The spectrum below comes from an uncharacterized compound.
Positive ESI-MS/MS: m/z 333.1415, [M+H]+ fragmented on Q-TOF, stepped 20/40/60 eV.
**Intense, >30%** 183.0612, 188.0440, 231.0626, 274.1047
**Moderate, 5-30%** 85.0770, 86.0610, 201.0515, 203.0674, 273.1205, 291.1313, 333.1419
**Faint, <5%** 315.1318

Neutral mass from [M+H]+: 333.1415 - 1.0073 = 332.1342 Da.
Formula: C18H18F2N2O2, +1.8 ppm, RDBE 10 (one of 62 candidates at 10 ppm).
Fragments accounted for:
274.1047 C16H14F2NO+, loss of C2H5NO
273.1205 C16H15F2N2+, loss of C2H4O2
231.0626 C14H9F2O+, loss of C4H10N2O
203.0674 C13H9F2+, loss of C5H10N2O2
201.0515 C13H7F2+, loss of C5H12N2O2
188.0440 C12H6F2+, loss of C6H13N2O2
85.0770 C4H9N2+, loss of C14H10F2O2
Substructure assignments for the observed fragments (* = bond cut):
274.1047 *CCNC(=O)c1ccc(-c2ccc(F)cc2C)c(F)c1
231.0626 *C(=O)c1ccc(-c2ccc(F)cc2C)c(F)c1
203.0674 *c1ccc(-c2ccc(F)cc2C)c(F)c1
201.0515 *c1ccc(-c2ccc(F)cc2C)c(F)c1
Taken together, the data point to N-[2-({2,4'-difluoro-2'-methyl-[1,1'-biphenyl]-4-yl}formamido)ethyl]acetamide (C18H18F2N2O2; Fc1cc(C(=O)NCCNC(C)=O)ccc1-c1ccc(F)cc1C).
